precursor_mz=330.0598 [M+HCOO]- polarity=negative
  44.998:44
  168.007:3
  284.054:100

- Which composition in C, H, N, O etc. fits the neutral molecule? C10H12ClN5O3
- Ion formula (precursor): C11H13ClN5O5-
- Fragment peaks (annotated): 284.054 C10H11ClN5O3-
- Report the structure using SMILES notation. Nc1nc(Cl)nc2c1ncn2C1CC(O)C(CO)O1
- What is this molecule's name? Cladribine
- Instrument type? Orbitrap ID-X
- Collision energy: 15% (normalized)
